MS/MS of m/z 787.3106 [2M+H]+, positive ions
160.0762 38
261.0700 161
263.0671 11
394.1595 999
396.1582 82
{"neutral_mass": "393.1511", "formula": "C22H23N3O2S", "precursor_ion": "C44H47N6O4S2+", "fragments": "160.0762 C10H10NO+", "smiles": "Cc1c(C(=O)N2c3ccccc3CC2C)sc2nc3n(c(=O)c12)CCCCC3", "instrument": "Bruker timsTOF Pro 2", "collision_energy": "20/40/60 eV combined", "ccs": "277.8"}
